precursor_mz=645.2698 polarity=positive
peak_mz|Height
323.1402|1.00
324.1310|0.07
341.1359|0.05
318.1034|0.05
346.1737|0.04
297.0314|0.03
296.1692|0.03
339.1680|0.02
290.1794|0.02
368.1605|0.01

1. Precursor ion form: [2M+H]+
2. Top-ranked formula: C19H18N2O3
3. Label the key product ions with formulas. 323.1402 C19H19N2O3+
4. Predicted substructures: carboxylic acid; amide; benzene ring; indole
5. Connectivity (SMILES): CC(Cc1ccc(NC(=O)c2cc3ccccc3[nH]2)cc1)C(=O)O
6. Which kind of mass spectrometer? Bruker timsTOF Pro 2
7. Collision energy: 20 eV
8. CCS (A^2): 241.8
